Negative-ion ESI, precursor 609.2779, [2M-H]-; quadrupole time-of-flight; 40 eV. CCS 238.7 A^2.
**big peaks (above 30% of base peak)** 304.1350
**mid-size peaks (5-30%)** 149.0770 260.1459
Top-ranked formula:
C17H20FNO3
Identify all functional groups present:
carboxylic acid, amide, benzene ring, pyrrolidine, aryl fluoride
What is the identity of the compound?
1-[1-(3-fluorophenyl)cyclobutanecarbonyl]-3-methylpyrrolidine-3-carboxylic acid
Give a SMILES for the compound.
CC1(C(=O)O)CCN(C(=O)C2(c3cccc(F)c3)CCC2)C1
